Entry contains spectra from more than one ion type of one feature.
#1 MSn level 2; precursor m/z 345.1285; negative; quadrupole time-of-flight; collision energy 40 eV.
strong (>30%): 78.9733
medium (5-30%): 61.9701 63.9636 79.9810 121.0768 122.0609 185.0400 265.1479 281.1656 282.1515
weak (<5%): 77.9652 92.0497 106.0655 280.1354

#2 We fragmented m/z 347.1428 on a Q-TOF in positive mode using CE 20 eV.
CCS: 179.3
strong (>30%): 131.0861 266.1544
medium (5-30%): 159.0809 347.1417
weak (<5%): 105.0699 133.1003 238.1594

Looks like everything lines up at 346.1358 from 345.1285 as [M-H]-, 346.1355 from 347.1428 as [M+H]+ neutral.
Which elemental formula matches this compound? C18H22N2O3S. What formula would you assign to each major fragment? from the [M-H]- precursor, 265.1479 C18H19NO-; 122.0609 C7H8NO-; 79.9810 H2NO2S-; 78.9733 HNO2S-; 61.9701 NOS-. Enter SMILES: Cc1ccc(CC(C)C(=O)Nc2cccc(CS(N)(=O)=O)c2)cc1.
